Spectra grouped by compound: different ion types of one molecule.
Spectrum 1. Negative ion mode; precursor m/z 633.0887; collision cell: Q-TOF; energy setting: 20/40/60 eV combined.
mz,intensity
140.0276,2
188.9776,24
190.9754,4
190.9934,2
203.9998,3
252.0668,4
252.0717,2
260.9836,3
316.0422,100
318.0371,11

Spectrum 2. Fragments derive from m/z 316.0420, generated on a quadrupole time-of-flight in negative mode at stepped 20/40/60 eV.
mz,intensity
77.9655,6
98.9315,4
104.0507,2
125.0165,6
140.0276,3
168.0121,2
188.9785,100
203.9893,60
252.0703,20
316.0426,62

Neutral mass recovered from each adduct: 317.0480 from 633.0887 as [2M-H]-; 317.0493 from 316.0420 as [M-H]-.
Give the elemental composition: C13H16ClNO4S
Give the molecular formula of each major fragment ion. from the [2M-H]- precursor, 316.0422 C13H15ClNO4S-, 188.9776 C7H6ClO2S-
Predicted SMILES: C=C(C)CC(NS(=O)(=O)c1ccc(C)cc1Cl)C(=O)O
